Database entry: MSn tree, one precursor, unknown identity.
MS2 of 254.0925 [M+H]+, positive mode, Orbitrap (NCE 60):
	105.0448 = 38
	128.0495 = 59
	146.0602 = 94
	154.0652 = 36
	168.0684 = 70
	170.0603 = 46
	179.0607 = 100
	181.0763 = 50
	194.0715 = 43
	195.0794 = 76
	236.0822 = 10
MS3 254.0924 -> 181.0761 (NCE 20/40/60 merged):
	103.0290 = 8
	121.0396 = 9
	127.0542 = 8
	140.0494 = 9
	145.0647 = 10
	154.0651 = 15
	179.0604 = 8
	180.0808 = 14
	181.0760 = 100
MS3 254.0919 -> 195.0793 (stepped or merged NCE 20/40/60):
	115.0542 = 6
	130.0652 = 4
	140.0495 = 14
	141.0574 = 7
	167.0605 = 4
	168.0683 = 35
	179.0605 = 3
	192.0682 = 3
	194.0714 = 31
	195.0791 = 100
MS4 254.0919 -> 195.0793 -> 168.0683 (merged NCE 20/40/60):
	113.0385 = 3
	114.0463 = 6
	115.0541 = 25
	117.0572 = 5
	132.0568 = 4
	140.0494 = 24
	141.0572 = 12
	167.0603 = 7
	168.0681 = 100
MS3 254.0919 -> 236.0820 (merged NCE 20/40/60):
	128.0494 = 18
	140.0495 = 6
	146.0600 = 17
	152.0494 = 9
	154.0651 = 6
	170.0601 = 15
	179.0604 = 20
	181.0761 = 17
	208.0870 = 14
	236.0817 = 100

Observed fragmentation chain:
C14H12N3O2+ -(C2H3O2)-> C12H9N3+ -(CHN)-> C11H8N2+
C14H12N3O2+ -(H2O)-> C14H10N3O+
formula: C14H11N3O2
name: 1-methyl-4-phenyl-1H-pyrazolo[3,4-b]pyridine-3-carboxylic acid
smiles: Cn1nc(C(=O)O)c2c(-c3ccccc3)ccnc21
